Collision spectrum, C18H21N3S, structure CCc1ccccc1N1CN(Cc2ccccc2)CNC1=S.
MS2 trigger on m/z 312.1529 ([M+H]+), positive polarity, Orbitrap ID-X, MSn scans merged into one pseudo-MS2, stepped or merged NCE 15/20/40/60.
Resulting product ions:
    (65.0385 14%)
    (91.0540 100%) "C7H7+"
    (120.0807 89%) "C8H10N+"
    (130.0650 23%) "C9H8N+"
    (134.0964 6%) "C9H12N+"
    (164.0528 6%) "C9H10NS+"
    (193.0796 56%) "C10H13N2S+"
    (312.1537 12%) "C18H22N3S+"
